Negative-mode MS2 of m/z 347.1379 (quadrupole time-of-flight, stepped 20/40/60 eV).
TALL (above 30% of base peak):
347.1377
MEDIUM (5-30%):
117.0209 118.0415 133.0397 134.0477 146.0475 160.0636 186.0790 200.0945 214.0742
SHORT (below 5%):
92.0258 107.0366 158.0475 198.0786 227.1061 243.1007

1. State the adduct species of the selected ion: [M-H]-
2. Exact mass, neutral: 348.1447
3. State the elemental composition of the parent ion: C17H15N8O-
4. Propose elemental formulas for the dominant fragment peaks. 186.0790 C9H8N5-; 160.0636 C7H6N5-; 146.0475 C6H4N5-; 134.0477 C5H4N5-; 118.0415 C6H4N3-
5. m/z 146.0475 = C6H4N5-
6. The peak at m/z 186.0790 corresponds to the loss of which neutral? C8H7N3O
7. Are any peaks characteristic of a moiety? 134.0477 = deprotonated adenine
8. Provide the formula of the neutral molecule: C17H16N8O
9. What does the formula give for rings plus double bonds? 14
10. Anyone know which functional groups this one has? aniline nitrogen, pyridine, piperidine, imidazole, pyrimidine
11. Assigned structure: c1ccc(-c2noc(C3CCN(c4ncnc5nc[nH]c45)CC3)n2)nc1
